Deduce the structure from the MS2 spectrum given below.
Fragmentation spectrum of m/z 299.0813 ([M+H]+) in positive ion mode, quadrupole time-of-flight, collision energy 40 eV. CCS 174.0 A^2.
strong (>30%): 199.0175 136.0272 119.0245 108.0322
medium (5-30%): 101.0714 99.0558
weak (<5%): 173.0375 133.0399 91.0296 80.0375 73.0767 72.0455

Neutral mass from [M+H]+: 299.0813 - 1.0073 = 298.0740 Da.
Q: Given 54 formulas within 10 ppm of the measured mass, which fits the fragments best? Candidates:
C9H8F2N8O2 +0.7 ppm, 100%
C19H10N2O2 -0.7 ppm, 100%
C11H14N4O4S +1.5 ppm, 100%
C13H15ClN2O4 +6.7 ppm, 100%
While C11H14N4O4S and C19H10N2O2 explain an equal share of the peaks, the assignment goes to C11H14N4O4S (+1.5 ppm, RDBE 7).
Identify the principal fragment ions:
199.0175 C7H7N2O3S+, loss of C4H8N2O
119.0245 C6H3N2O+, loss of C5H12N2O3S
108.0322 C5H4N2O+, loss of C6H11N2O3S
101.0714 C4H9N2O+, loss of C7H6N2O3S
99.0558 C4H7N2O+, loss of C7H8N2O3S
91.0296 C5H3N2+, loss of C6H12N2O4S
80.0375 C4H4N2+, loss of C7H11N2O4S
Bond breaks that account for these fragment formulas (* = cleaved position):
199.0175 *C(=O)Nc1ccc(S(C)(=O)=O)nc1
119.0245 *C(=O)Nc1ccc(*)nc1
101.0714 *N1CCNC(=O)C1
99.0558 *N1CCNC(=O)C1
Record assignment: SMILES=CS(=O)(=O)c1ccc(NC(=O)N2CCNC(=O)C2)cn1; formula=C11H14N4O4S
